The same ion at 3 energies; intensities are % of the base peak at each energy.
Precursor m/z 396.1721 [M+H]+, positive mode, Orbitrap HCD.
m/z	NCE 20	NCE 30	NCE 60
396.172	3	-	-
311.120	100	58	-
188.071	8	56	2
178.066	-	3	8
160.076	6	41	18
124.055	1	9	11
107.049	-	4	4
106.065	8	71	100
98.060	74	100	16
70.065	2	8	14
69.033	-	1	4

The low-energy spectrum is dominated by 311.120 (C18H16FN2O2+), the high-energy spectrum by 106.065 (C7H8N+).
Q: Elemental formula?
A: C22H22FN3O3
Q: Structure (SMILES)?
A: c1ccc(F)c(N2CC(C(=O)Nc3ccc(CN4CCCC4=O)cc3)CC2=O)c1
